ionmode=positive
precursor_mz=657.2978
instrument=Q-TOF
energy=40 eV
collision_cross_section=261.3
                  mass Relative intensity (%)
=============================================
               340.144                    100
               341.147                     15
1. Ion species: [2M+Na]+
2. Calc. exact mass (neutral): 317.1540
3. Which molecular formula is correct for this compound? C17H20FN3O2
